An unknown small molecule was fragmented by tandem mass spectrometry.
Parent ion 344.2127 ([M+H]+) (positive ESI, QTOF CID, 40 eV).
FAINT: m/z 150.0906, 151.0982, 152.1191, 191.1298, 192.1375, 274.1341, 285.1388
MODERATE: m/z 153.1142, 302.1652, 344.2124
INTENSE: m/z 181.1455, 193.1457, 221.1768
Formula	C15H29N5O2S
Smiles	CCCCc1nnc(N2CCC(S(=O)(=O)NC(C)C)C2)n1CC
